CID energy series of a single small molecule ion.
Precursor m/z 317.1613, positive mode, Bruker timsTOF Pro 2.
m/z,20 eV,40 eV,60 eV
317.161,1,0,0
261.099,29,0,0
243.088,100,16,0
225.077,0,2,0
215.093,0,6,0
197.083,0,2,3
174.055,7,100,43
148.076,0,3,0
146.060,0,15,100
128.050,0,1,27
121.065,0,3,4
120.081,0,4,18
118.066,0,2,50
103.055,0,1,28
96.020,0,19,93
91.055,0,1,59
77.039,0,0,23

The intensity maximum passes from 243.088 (C12H11N4O2+) at low energy to 146.060 (C9H8NO+) at high energy.
{"adduct": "[M+H]+", "fragments": "261.099 C12H13N4O3+; 243.088 C12H11N4O2+; 174.055 C10H8NO2+; 146.060 C9H8NO+; 128.050 C9H6N+; 120.081 C8H10N+; 118.066 C8H8N+; 103.055 C8H7+", "formula": "C16H20N4O3", "smiles": "Cc1cc(C)c(C(=O)O)cc1NC(=O)c1ncn(C(C)(C)C)n1"}
